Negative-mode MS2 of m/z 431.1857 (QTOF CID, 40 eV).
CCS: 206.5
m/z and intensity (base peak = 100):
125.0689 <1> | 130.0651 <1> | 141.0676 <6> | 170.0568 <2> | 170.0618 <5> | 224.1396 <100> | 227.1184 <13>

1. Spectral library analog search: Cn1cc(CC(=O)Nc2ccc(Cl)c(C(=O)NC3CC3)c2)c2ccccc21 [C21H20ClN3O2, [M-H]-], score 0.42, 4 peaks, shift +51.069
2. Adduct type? [M+Cl]-
3. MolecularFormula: C22H28N4O3
4. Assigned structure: Cc1cn(CC(=O)N(CCNC(=O)C2CCC(=O)N2C)C2CC2)c2ccccc12
